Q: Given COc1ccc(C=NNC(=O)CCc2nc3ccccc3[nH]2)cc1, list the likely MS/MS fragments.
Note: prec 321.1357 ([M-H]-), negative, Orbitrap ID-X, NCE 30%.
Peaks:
106.0424 : 0.03 "C7H6O-"
133.0409 : 0.03 "C7H5N2O-"
134.0487 : 0.71 "C7H6N2O-"
143.0616 : 0.08 "C9H7N2-"
149.0721 : 0.41 "C8H9N2O-"
171.0565 : 1.00 "C10H7N2O-"
188.0833 : 0.07 "C10H10N3O-"
